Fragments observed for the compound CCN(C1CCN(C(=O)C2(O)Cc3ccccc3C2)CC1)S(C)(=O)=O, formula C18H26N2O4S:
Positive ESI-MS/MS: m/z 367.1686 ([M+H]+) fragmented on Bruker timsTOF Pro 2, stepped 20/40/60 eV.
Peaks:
peak_mz  Abund
233.0959  999
84.0811  828
367.1689  677
205.0646  645
127.0875  246
143.0502  224
244.1338  206
162.0592  188
99.0560  187
110.0606  159
133.0654  155
207.1168  137
124.0434  132
115.0549  125
96.0120  94
67.0546  92
235.0917  76
82.0654  69
99.1048  64
98.0972  51
